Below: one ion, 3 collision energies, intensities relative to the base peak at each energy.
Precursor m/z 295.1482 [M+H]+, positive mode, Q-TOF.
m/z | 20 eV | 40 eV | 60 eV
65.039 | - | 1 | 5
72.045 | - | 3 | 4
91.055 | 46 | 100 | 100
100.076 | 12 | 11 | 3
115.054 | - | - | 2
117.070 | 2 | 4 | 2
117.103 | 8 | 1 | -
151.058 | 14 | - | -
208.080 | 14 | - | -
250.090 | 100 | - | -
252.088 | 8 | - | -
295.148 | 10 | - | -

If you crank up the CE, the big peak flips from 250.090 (C13H16NO2S+) to 91.055 (C7H7+).
{"formula": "C15H22N2O2S", "smiles": "CC(SCc1ccccc1)C(=O)NCCC(=O)N(C)C"}
